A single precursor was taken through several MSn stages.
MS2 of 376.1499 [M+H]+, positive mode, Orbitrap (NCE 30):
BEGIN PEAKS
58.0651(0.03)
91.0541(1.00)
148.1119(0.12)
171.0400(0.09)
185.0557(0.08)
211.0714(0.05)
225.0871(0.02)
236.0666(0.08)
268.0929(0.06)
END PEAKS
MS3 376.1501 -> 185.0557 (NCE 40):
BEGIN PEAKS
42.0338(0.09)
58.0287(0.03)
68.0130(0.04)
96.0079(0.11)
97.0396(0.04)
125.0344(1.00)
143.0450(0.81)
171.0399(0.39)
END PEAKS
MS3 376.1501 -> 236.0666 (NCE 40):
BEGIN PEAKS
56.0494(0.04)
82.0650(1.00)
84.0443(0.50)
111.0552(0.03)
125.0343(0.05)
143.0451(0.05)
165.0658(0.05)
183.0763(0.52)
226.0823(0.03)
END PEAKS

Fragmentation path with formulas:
C18H22N3O6+ -(C11H13NO2)-> C7H9N2O4+
C18H22N3O6+ -(C8H12O2)-> C10H10N3O4+
1. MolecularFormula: C18H21N3O6
2. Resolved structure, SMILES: COC(=O)c1nc(C(C)(C)NC(=O)OCc2ccccc2)n(C)c(=O)c1O
